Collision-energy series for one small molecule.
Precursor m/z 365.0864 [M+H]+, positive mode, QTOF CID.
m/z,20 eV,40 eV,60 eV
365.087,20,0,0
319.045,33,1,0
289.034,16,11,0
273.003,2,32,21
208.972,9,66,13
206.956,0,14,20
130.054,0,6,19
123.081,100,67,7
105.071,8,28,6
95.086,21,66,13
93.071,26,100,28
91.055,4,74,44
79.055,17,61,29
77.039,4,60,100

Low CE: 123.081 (C8H11O+) most intense. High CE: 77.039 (C6H5+) most intense.
Fragments: 319.045 C15H16BrN2O+, 289.034 C14H14BrN2+, 273.003 C13H10BrN2+, 208.972 C8H6BrN2+, 206.956 C8H4BrN2+, 130.054 C8H6N2+, 123.081 C8H11O+, 105.071 C8H9+
Formula: C17H21BrN2O2
Smiles: CCOC1CC(Nc2ccc(Br)cc2C#N)C12CCOCC2
